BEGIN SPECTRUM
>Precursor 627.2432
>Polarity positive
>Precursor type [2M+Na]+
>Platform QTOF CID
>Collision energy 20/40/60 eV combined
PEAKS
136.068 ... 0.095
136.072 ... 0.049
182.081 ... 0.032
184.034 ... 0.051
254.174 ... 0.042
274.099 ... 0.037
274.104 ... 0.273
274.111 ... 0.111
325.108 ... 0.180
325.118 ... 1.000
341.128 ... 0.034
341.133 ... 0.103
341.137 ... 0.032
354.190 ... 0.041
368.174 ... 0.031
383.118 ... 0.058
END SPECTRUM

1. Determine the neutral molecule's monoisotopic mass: 302.1267
2. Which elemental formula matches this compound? C16H18N2O4
3. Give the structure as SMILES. O=C(O)CN(C(=O)c1cccc2cc[nH]c12)C1CCOCC1
